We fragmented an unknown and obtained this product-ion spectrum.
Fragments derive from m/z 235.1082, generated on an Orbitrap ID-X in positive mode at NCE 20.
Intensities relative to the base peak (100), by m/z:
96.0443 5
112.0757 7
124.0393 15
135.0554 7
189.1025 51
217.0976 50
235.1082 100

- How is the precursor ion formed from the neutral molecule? [M+H]+
- Formula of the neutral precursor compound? C12H14N2O3
- SMILES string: O=C(O)C1CCN(C(=O)c2ccccn2)CC1
